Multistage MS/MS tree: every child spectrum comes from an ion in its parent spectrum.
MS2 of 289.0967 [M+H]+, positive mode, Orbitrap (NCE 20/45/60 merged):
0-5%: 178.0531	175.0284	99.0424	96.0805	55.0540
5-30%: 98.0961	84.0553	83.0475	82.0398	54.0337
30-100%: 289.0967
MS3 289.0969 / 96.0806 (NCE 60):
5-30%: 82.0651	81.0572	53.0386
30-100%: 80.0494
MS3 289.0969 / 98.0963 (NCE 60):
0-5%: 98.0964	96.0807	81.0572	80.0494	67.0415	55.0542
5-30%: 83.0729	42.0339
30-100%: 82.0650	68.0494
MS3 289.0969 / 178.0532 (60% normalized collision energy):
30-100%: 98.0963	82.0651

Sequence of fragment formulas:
C10H17N4O4S+, minus C4H7N3O4S gives C6H10N+
C10H17N4O4S+, minus C4H5N3O4S gives C6H12N+
C10H17N4O4S+, minus C4H5N3O gives C6H12NO3S+
Formula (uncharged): C10H16N4O4S. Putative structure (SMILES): Cn1nncc1S(=O)(=O)N1CCC(C)(C)C1C(=O)O.
